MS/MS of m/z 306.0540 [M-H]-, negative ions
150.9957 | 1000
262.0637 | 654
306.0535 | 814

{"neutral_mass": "307.0611", "candidate_formulas": "C15H14ClNO4 (+0.5 ppm), C8H16F2NO7P (-6.4 ppm), C8H8F3N7O3 (-9.1 ppm), C11H18NO5PS (-9.9 ppm); 64 CHNOPSFCl formulas within 10 ppm", "formula": "C15H14ClNO4", "fragments": "262.0637 C14H13ClNO2-; 150.9957 C8H4ClO-", "smiles": "O=C(O)C1CCCN(C(=O)c2cc3cc(Cl)ccc3o2)C1", "name": "1-(5-chloro-1-benzofuran-2-carbonyl)piperidine-3-carboxylic acid", "instrument": "Bruker timsTOF Pro 2", "collision_energy": "20 eV", "ccs": "173.7"}
